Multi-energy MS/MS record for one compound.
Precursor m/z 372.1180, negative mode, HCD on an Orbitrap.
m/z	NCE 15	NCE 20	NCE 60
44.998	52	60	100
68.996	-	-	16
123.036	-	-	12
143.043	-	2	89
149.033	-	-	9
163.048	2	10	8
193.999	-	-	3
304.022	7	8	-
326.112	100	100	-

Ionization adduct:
[M+HCOO]-
Which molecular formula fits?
C15H16F3N3O2
Canonical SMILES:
COc1ccc(CNC(=O)Cn2nc(C(F)(F)F)cc2C)cc1
